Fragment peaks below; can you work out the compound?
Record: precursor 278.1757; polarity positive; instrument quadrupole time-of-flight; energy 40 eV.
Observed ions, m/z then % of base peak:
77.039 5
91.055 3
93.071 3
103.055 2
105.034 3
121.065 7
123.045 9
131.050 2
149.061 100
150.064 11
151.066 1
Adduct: [M+H]+. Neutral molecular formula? C16H23NO3. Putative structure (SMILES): C1CCCN(Cc2ccc3c(c2)OCCO3)C1C(C)O. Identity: 1-{1-[(2,3-dihydro-1,4-benzodioxin-6-yl)methyl]piperidin-2-yl}ethan-1-ol.
